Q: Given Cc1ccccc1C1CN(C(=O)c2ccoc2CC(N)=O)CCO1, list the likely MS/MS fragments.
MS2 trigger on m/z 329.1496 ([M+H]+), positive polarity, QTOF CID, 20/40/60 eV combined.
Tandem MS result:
+, 0-5%: 133.089, 197.097, 199.076, 211.076, 256.134
++, 5-30%: 95.013, 96.045, 105.071, 135.008, 284.129
+++, 30-100%: 109.029, 124.040, 152.035, 178.123, 312.124, 329.150
